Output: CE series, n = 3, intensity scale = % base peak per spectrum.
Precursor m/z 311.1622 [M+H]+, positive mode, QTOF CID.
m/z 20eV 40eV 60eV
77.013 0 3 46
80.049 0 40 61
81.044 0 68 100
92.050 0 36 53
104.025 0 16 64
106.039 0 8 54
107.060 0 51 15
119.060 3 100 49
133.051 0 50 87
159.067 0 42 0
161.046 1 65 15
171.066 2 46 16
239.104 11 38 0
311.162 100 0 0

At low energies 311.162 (C16H19N6O+) dominates the spectrum; 81.044 (C4H5N2+) does so at high energies.
Key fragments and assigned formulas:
239.104 C12H11N6+; 171.066 C9H7N4+; 161.046 C7H5N4O+; 159.067 C8H7N4+; 133.051 C6H5N4+; 119.060 C7H7N2+; 107.060 C6H7N2+; 106.039 C5H4N3+
Based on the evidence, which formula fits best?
C16H18N6O
Structural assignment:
N#Cc1cnc(NC2CCOC2c2cnn(CC3CC3)c2)cn1
